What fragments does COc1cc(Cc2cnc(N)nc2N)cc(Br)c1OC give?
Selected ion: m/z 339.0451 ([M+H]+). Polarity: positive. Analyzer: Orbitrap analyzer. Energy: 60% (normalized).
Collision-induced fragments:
mz,intensity,formula
81.0446,20,
110.0586,18,C4H6N4+
123.0664,76,C5H7N4+
173.0822,4,
187.0978,17,
188.1055,5,
199.0979,2,C11H11N4+
215.0927,27,C11H11N4O+
216.1005,16,C11H12N4O+
244.0952,4,C12H12N4O2+
245.1033,3,C12H13N4O2+
294.0112,5,
295.0189,11,C11H12BrN4O+
320.9976,2,
323.0136,100,C12H12BrN4O2+
